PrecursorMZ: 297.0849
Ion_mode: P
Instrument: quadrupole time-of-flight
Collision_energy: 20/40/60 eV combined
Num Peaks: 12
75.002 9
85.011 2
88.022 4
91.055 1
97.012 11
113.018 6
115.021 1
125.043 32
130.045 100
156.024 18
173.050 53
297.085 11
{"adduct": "[M+H]+", "formula": "C12H16N4OS2", "smiles": "CCc1nnc(NC(=O)NC(C)(C)c2cccs2)s1"}
